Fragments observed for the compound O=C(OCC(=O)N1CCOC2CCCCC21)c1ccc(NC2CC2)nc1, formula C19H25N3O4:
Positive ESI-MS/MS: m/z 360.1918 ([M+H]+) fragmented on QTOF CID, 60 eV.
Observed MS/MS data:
Strong, above 30% of base peak: 161.071 [C9H9N2O+], 133.076 [C8H9N2+], 118.053 [C7H6N2+], 154.123 [C9H16NO+], 179.082 [C9H11N2O2+], 106.065 [C7H8N+]. Medium, 5-30%: 78.034 [C5H4N+], 134.061 [C8H8NO+].
Ion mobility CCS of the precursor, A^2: 197.7
